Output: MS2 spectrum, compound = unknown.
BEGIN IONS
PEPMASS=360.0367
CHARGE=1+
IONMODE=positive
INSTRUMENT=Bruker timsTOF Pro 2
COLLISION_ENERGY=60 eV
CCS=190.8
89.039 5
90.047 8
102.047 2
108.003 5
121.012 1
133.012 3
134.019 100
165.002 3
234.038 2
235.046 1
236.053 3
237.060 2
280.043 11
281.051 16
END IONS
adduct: [M+H]+
neutral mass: 359.0286
precursor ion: C17H14NO4S2+
formula: C17H13NO4S2
rdbe: 12
smiles: CS(=O)(=O)c1ccc(-c2csc(-c3cccc(C(=O)O)c3)n2)cc1
